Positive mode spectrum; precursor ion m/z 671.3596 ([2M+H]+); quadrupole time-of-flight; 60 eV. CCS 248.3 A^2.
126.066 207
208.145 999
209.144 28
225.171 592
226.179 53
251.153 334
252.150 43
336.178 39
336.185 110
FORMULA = C16H22FN5O2
SMILES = Cn1nc(CC2CCCCC2NC(=O)c2cc(F)c[nH]2)n(C)c1=O
